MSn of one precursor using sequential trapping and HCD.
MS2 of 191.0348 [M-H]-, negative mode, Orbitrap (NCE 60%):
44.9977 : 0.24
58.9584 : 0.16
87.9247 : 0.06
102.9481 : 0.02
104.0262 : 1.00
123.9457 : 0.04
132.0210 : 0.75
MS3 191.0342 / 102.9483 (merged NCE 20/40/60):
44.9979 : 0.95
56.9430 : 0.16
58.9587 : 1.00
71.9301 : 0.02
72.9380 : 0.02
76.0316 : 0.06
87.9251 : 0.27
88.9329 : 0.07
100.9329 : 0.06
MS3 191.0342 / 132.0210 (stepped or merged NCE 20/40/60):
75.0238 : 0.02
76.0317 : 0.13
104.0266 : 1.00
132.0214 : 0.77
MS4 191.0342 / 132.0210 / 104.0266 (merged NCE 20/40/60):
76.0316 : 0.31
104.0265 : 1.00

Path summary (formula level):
C10H7O4-, minus C2H3O2 gives C8H4O2-, minus CO gives C7H4O-
{"formula": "C10H8O4", "smiles": "COc1cccc2cc(C(=O)O)oc12"}
